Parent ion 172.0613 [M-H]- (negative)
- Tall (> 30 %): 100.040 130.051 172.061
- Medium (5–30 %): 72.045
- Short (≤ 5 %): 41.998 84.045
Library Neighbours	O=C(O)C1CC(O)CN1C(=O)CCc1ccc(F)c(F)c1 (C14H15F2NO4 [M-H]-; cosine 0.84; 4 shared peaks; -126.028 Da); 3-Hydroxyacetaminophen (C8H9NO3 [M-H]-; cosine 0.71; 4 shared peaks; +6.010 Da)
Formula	C7H11NO4
Fragments	130.051 C5H8NO3-, 100.040 C4H6NO2-, 72.045 C3H6NO-, 41.998 CNO-
Neutral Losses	C2H2O (ketene) to 130.051
Class	Amino acids, peptides, and analogues
Groups	carboxylic acid, amide, alcohol, pyrrolidine
Smiles	CC(=O)N1CC(O)CC1C(=O)O
Instrument	Orbitrap ID-X
Collision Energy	stepped or merged NCE 20/30/60
